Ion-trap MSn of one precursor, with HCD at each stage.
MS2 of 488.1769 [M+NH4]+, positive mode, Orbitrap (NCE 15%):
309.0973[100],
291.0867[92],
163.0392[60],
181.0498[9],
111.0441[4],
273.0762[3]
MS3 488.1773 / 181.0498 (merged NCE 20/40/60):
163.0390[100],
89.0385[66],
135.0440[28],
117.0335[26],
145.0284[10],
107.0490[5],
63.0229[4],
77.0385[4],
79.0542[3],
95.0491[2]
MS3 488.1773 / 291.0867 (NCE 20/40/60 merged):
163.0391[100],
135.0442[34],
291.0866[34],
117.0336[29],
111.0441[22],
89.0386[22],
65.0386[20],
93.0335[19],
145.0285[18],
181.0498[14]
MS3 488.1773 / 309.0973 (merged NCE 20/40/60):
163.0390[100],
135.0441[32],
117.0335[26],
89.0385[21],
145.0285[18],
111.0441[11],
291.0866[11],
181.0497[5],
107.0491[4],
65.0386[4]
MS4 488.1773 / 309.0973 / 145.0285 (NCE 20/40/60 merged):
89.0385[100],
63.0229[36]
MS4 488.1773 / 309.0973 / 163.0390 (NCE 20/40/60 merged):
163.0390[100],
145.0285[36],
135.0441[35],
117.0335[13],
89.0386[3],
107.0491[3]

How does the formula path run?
C21H30NO12+, minus C12H21NO8 gives C9H9O4+
C21H30NO12+, minus C6H15NO6 gives C15H15O6+
C21H30NO12+, minus C6H13NO5 gives C15H17O7+, minus C6H12O5 gives C9H5O2+
C21H30NO12+, minus C6H13NO5 gives C15H17O7+, minus C6H10O4 gives C9H7O3+
What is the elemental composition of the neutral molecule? C21H26O12
Molecule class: Hydroxycinnamic acids and derivatives
2D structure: c1(O)ccc(C=CC(=O)OC2C(O)C=CC(OC3OC(CO)C(O)C(O)C3O)C2O)cc1O
